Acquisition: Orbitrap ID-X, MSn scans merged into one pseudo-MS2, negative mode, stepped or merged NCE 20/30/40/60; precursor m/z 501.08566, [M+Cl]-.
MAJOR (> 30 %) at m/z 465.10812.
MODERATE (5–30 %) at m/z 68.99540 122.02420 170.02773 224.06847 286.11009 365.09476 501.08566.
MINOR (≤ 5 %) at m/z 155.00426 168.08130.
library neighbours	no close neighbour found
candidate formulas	C25H20F2N2O3S (0.0 ppm), C22H21F3N2O4S (-2.5 ppm), C14H23ClN8O6S (+2.7 ppm); 184 CHNOPSFCl formulas within 5 ppm
formula	C22H21F3N2O4S
neutral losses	ClH (hydrogen chloride) to 465.10812
name	Esaxerenone
smiles	Cc1c(C(=O)Nc2ccc(S(C)(=O)=O)cc2)cn(CCO)c1-c1ccccc1C(F)(F)F
